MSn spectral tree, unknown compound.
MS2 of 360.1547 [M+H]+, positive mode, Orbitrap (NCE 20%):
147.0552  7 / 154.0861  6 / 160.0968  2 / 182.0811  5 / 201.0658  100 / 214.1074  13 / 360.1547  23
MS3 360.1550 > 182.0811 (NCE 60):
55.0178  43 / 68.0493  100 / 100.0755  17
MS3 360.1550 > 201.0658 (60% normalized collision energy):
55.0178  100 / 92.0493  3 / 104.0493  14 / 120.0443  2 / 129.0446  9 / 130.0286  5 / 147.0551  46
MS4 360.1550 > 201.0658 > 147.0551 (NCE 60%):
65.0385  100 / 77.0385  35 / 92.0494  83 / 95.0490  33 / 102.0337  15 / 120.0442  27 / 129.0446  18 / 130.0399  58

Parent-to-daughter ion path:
C18H22N3O5+ -(C9H10N2O2)-> C9H12NO3+
C18H22N3O5+ -(C7H13NO3)-> C11H9N2O2+ -(C3H2O)-> C8H7N2O+
1. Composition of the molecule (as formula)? C18H21N3O5
2. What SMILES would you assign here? c12ccccc1ncn(CCC(=O)N1CC(OC)CC1C(=O)OC)c2=O
